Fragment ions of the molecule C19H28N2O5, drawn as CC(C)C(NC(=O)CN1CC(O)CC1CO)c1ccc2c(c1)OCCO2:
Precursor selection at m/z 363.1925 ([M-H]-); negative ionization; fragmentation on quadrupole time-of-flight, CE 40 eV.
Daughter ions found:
162.018, 30 | 248.128, 33 | 275.142, 7 | 292.108, 100 | 327.174, 8 | 363.186, 9
CCS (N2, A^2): 190.5
